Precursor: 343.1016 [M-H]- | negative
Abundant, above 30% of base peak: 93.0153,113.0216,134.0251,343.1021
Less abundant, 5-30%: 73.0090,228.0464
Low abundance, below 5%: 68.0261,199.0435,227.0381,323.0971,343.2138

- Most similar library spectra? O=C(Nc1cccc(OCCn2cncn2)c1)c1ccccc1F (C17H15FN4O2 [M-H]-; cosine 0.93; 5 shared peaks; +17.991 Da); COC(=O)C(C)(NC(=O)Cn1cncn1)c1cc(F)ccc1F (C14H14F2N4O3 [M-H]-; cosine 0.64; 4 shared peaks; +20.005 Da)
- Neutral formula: C17H14F2N4O2
- Parent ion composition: C17H13F2N4O2-
- What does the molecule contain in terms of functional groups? amide, benzene ring, aryl fluoride
- Molecule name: 2,4-difluoro-N-{3-[2-(1H-1,2,4-triazol-1-yl)ethoxy]phenyl}benzamide
- Best-matching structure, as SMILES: O=C(Nc1cccc(OCCn2cncn2)c1)c1ccc(F)cc1F
- Instrument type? Bruker timsTOF Pro 2
- Collision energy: stepped 20/40/60 eV
- CCS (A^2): 178.8
